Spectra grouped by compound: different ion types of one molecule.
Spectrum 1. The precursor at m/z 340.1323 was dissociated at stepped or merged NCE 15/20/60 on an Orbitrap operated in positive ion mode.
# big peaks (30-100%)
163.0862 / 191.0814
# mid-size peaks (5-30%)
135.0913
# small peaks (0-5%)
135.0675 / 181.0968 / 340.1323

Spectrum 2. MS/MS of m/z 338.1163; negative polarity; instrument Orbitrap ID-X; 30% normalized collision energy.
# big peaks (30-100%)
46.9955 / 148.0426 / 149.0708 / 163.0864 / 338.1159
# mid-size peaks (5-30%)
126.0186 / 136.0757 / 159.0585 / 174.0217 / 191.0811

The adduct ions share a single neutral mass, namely 339.1250 from 340.1323 as [M+H]+, 339.1236 from 338.1163 as [M-H]-.
What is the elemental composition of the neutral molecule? C15H21N3O4S
Key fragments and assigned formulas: from the [M-H]- precursor, 174.0217 C6H8NO3S-; 163.0864 C9H11N2O-; 149.0708 C8H9N2O-; 148.0426 C5H10NO2S-; 46.9955 CH3S-
Write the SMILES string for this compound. CSCCC(NC(=O)Cn1nc2c(cc1=O)CCCC2)C(=O)O
